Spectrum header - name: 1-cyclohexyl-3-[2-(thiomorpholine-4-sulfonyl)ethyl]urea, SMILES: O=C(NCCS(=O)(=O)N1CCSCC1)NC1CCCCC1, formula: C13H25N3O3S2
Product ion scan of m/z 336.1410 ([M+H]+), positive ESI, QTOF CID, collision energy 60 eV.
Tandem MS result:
{"msms": {"76.022": [37, "C2H6NS+"], "83.086": [12, "C6H11+"], "87.056": [10, "C3H7N2O+"], "88.022": [8, "C3H6NS+"], "103.046": [6, "C4H9NS+"], "104.053": [100, "C4H10NS+"], "106.049": 7, "108.012": [34, "C2H6NO2S+"]}}
Collision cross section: 182.4
